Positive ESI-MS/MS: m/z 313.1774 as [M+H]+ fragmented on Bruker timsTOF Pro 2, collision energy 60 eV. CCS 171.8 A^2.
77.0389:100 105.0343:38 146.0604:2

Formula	C16H20N6O
Fragments	105.0343 C7H5O+, 77.0389 C6H5+
Diagnostic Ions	105.0343 = benzoyl; 77.0389 = phenyl
Smiles	CC(C)C(NC(=O)c1ccccc1)c1nnn(CCCC#N)n1
